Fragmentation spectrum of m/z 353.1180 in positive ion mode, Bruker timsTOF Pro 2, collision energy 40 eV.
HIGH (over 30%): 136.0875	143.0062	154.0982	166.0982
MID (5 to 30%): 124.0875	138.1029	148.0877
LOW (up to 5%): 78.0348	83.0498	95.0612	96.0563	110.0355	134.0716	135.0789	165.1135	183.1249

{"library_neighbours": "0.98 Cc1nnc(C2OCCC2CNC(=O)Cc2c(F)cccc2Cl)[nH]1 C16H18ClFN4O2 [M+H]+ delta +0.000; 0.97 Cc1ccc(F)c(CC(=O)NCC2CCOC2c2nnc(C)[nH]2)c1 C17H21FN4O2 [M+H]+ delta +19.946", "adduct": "[M+H]+", "candidate_formulas": "C12H19F2N4O4P (-1.3 ppm), C16H18ClFN4O2 (+1.4 ppm), C10H22F2N2O7S (-2.4 ppm), C15H23F2O3PS (+9.6 ppm); 101 CHNOPSFCl formulas within 10 ppm", "formula": "C16H18ClFN4O2", "smiles": "c1(Cl)cc(F)ccc1CC(=O)NCC1CCOC1c1nnc(C)[nH]1"}
